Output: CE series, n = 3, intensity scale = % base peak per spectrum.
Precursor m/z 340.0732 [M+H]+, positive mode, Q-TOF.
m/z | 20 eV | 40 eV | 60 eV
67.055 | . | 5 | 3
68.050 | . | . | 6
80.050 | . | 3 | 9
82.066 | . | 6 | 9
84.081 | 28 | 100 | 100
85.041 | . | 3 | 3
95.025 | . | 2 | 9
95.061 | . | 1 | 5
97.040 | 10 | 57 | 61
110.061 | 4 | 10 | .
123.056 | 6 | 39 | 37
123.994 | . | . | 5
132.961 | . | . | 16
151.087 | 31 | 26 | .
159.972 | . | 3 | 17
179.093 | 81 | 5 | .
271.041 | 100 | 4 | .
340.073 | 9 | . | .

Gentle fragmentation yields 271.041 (C12H13Cl2N2O+) as the main ion, while stronger fragmentation makes 84.081 (C5H10N+) the main ion.
{"formula": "C14H15Cl2N5O", "smiles": "O=C(Nc1cccc(Cl)c1Cl)N1CCCC(n2ccnn2)C1"}
